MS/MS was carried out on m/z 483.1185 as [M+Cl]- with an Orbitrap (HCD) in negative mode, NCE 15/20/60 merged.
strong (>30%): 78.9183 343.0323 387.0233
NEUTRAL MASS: 448.1493
FORMULA: C20H22F2N6O2S
SMILES: Cc1ccc(S(=O)(=O)N2CCN(Cc3nnnn3-c3ccc(F)c(F)c3)CC2)c(C)c1
